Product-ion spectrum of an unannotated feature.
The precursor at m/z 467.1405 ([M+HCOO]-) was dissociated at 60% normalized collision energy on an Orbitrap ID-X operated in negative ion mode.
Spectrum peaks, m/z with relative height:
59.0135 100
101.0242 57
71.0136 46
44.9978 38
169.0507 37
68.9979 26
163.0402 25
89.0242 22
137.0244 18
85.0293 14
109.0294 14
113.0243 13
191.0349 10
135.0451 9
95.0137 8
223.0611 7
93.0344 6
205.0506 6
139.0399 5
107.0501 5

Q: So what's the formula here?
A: C17H26O12
Q: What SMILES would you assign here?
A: COC(=O)C1=COC(OC2OC(CO)C(O)C(O)C2O)C2C1(O)CC(O)C2(C)O
Q: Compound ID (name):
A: Lamiide
